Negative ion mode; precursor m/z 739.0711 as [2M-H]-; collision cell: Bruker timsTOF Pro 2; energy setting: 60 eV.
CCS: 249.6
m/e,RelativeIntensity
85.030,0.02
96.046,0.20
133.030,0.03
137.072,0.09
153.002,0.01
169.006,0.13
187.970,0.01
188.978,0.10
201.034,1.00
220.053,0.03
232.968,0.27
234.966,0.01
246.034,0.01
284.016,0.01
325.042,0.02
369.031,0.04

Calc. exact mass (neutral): 370.0390
Neutral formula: C15H15ClN2O5S
Product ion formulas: 201.034 C7H9N2O3S-; 169.006 C8H6ClO2-; 96.046 C5H6NO-
Compound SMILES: N(c1c(C)noc1C1CC1)S(=O)(=O)c1cc(Cl)cc(C(=O)O)c1C
